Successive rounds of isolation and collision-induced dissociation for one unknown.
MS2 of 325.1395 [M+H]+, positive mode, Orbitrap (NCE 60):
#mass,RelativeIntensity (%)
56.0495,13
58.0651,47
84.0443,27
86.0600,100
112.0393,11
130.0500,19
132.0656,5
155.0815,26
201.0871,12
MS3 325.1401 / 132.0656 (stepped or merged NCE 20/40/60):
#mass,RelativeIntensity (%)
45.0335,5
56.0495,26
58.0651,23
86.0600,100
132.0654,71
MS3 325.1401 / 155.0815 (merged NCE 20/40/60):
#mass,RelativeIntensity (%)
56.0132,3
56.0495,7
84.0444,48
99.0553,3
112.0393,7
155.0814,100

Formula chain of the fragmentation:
C15H21N2O6+, minus C10H11NO3 gives C5H10NO3+
C15H21N2O6+, minus C8H10O4 gives C7H11N2O2+
Identify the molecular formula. C15H20N2O6. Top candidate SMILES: COc1ccc(OCCNC(=O)N2CCOC(C(=O)O)C2)cc1.
